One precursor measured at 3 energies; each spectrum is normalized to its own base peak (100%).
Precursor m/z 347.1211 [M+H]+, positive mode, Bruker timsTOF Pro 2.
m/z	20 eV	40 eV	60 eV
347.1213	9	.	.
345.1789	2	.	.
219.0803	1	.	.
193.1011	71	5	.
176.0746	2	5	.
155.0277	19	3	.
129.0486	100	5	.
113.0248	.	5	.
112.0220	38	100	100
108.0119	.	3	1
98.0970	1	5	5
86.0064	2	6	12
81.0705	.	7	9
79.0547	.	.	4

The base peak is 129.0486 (C5H9N2S+) when the collision energy is low and 112.0220 (C5H6NS+) when it is high.
- Base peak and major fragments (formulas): 193.1011 C7H17N2O2S+, 155.0277 C6H7N2OS+, 129.0486 C5H9N2S+, 112.0220 C5H6NS+, 86.0064 C3H4NS+
- Give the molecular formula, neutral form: C13H22N4O3S2
- Propose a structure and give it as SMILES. CC(NC(=O)NC1CCCCC1NS(C)(=O)=O)c1nccs1
- Compound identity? 1-(2-methanesulfonamidocyclohexyl)-3-[1-(1,3-thiazol-2-yl)ethyl]urea
